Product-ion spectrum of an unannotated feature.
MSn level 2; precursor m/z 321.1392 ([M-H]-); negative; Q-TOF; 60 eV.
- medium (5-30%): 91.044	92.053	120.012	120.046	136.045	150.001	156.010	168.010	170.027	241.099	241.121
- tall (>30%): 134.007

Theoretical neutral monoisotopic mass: 322.1463
Main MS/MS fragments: 170.027 C7H8NO2S-, 150.001 C7H4NOS-, 136.045 C4H10NO2S-, 134.007 C7H4NS-, 120.012 C3H6NO2S-
What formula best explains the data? C15H22N4O2S
RDB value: 7
Top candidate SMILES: CC(C)(C)NS(=O)(=O)c1ccccc1CNCc1ncc[nH]1
Name: N-tert-butyl-2-({[(1H-imidazol-2-yl)methyl]amino}methyl)benzene-1-sulfonamide
